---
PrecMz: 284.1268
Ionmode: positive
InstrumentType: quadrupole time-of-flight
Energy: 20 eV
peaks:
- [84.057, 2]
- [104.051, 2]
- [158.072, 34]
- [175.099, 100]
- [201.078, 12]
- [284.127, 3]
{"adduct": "[M+H-2H2O]+", "formula": "C17H21NO5", "groups": "carboxylic acid; amide; benzene ring; pyrrolidine", "smiles": "O=C(O)C1CCN(C(=O)c2ccccc2OCC2CCCO2)C1"}
